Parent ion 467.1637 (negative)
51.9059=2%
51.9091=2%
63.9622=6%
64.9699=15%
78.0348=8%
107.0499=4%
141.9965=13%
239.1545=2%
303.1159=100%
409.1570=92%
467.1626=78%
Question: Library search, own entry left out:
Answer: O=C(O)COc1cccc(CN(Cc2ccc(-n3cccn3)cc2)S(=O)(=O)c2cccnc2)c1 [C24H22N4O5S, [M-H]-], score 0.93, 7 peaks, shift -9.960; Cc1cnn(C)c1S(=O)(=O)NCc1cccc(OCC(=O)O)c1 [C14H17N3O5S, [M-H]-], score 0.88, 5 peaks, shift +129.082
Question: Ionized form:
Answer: [M-H]-
Question: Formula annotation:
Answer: C25H28N2O5S
Question: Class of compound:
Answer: Benzene and substituted derivatives / Phenoxyacetic acid derivatives
Question: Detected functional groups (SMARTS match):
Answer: carboxylic acid, sulfonamide, benzene ring, pyridine
Question: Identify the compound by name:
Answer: Evatanepag
Question: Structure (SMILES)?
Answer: CC(C)(C)c1ccc(CN(Cc2cccc(OCC(=O)O)c2)S(=O)(=O)c2cccnc2)cc1
Question: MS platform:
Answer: Orbitrap ID-X, MSn scans merged into one pseudo-MS2
Question: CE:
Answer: stepped or merged NCE 20/30/40/60
